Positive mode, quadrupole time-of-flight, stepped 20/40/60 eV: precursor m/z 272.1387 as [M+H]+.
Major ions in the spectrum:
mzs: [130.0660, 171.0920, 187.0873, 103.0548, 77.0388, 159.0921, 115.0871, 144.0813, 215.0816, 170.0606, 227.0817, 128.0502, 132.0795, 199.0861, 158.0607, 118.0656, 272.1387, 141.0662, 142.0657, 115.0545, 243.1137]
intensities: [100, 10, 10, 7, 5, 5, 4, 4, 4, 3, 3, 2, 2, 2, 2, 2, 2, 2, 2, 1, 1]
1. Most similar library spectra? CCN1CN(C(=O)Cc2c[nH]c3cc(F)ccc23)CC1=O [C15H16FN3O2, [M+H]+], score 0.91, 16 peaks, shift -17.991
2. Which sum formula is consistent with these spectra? C15H17N3O2
3. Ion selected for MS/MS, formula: C15H18N3O2+
4. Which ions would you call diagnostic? 130.0660 = indolylmethyl (quinolinium); 77.0388 = phenyl
5. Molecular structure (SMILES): CCN1CN(C(=O)Cc2c[nH]c3ccccc23)CC1=O
6. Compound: 3-ethyl-1-[2-(1H-indol-3-yl)acetyl]imidazolidin-4-one
